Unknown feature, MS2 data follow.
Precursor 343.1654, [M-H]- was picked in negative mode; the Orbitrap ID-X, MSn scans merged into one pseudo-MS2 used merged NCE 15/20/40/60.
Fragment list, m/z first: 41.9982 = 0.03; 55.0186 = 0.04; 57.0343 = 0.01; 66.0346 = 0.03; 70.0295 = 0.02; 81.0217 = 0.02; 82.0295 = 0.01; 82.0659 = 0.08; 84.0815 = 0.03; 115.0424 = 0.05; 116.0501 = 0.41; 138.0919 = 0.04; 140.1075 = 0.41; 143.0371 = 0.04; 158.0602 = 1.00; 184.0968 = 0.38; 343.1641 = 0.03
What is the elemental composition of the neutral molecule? C19H24N2O4
Chemical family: Amino acids, peptides, and analogues
Identify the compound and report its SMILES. CC(=O)c1cn(CCC(=O)NC(CC(C)C)C(=O)O)c2ccccc12
